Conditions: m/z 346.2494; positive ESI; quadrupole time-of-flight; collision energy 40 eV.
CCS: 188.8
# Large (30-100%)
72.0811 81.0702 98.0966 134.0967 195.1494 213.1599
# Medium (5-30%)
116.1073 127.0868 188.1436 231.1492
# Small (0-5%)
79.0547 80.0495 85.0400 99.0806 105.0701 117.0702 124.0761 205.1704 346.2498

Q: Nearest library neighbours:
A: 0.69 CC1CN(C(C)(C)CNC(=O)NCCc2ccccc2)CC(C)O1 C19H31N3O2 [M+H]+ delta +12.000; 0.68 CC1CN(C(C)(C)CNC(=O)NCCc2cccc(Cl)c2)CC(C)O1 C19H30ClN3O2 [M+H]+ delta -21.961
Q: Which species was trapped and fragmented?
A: [M+H]+
Q: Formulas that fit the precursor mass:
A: C20H31N3O2 (+1.4 ppm), C18H36NO3P (-3.4 ppm), C17H32F5N (-9.8 ppm); 14 CHNOPSFCl formulas within 10 ppm
Q: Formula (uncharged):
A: C20H31N3O2
Q: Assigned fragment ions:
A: 195.1494 C11H19N2O+, 134.0967 C9H12N+, 72.0811 C4H10N+
Q: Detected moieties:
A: alcohol; tertiary amine; urea; benzene ring
Q: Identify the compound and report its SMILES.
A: C1c2ccccc2CCN1C(C)(C)CNC(=O)NCC1CCC(O)C1
